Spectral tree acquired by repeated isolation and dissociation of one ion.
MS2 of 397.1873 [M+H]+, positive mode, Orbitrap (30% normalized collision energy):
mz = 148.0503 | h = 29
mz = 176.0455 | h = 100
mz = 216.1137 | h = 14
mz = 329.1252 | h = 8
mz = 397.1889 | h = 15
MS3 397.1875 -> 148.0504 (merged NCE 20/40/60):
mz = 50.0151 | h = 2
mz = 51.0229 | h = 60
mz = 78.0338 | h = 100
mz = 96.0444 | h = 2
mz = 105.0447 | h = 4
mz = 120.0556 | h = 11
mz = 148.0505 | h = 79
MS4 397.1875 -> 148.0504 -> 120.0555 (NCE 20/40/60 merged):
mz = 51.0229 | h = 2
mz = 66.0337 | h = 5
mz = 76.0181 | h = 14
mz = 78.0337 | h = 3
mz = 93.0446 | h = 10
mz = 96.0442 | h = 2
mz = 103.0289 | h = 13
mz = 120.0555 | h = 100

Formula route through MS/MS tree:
C21H25N4O4+ -(C14H19NO3)-> C7H6N3O+ -(CO)-> C6H6N3+
Determine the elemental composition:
C21H24N4O4
Give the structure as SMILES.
c12cccnc1n(C1CCCC1)c(=O)n2CC(=O)Nc1cc(OC)ccc1OC
Name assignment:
2-{3-CYCLOPENTYL-2-OXO-1H,2H,3H-IMIDAZO[4,5-B]PYRIDIN-1-YL}-N-(2,5-DIMETHOXYPHENYL)ACETAMIDE
